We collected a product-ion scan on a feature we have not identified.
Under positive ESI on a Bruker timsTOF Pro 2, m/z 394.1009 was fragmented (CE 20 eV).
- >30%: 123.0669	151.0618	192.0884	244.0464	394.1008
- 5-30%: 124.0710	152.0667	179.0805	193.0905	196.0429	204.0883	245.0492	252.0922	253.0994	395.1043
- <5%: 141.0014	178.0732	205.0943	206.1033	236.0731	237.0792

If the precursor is [M+H]+, then M = 394.1009 - 1.0073 = 393.0936 Da.
The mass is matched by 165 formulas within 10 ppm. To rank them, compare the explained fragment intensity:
C14H13F2N9OS +1.1 ppm, 98%
C16H19N5O3S2 +1.8 ppm, 98%
C11H14F3N9O2S -1.8 ppm, 98%
C13H15ClF3N7O2 +2.1 ppm, 98%
Equal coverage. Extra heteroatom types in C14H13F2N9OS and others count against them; C16H19N5O3S2 stands (+1.8 ppm, RDBE 10).
Diagnostic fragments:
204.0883 C9H10N5O+, loss of C7H10O2S2
196.0429 C9H10NO2S+, loss of C7H10N4OS
192.0884 C8H10N5O+, loss of C8H10O2S2
151.0618 C6H7N4O+, loss of C10H13NO2S2
123.0669 C5H7N4+, loss of C11H13NO3S2
Record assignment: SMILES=Cn1ccc(-c2noc(C(CCSC)NS(=O)(=O)c3ccccc3)n2)n1; formula=C16H19N5O3S2
